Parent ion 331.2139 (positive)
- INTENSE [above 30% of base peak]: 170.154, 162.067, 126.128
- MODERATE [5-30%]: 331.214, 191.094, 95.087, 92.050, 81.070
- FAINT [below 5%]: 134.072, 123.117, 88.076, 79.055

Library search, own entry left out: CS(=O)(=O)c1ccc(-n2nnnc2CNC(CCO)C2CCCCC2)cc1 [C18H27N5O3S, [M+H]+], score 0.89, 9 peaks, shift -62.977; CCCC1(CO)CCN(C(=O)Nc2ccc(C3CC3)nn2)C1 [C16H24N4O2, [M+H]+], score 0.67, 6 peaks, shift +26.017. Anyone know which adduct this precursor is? [M+H]+. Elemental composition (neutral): C18H26N4O2. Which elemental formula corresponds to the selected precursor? C18H27N4O2+. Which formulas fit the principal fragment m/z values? 170.154 C10H20NO+, 162.067 C8H8N3O+, 126.128 C8H16N+, 95.087 C7H11+, 81.070 C6H9+. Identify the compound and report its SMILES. Cc1ccnc(-c2noc(CNC(CCO)C3CCCCC3)n2)c1. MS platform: Bruker timsTOF Pro 2. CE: 20/40/60 eV combined. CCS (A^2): 259.3.
